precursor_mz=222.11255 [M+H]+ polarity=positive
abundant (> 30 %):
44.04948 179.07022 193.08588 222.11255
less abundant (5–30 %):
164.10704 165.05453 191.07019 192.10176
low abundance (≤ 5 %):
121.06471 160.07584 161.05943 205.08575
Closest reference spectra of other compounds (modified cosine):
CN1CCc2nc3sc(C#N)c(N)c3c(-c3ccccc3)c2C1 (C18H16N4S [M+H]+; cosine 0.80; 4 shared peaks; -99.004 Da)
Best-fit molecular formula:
C12H15NO3
Predicted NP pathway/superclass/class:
Alkaloids; Tyrosine alkaloids
Can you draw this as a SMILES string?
COc1c2c(cc3c1OCO3)CCN(C)C2
Compound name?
Hydrocotarnine
Instrument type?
Orbitrap ID-X
Collision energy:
NCE 30
